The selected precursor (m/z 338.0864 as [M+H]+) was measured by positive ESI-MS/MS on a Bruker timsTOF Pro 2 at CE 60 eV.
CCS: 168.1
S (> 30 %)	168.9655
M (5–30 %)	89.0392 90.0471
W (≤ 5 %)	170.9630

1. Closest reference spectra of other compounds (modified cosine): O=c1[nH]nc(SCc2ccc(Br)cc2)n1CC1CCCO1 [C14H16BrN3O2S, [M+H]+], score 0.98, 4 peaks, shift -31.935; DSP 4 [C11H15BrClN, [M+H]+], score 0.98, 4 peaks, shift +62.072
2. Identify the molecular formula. C15H20BrN3O
3. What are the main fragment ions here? 168.9655 C7H6Br+, 90.0471 C7H6+, 89.0392 C7H5+
4. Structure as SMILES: CCN(Cc1ccccc1Br)C(=O)NC1C2CNCC21
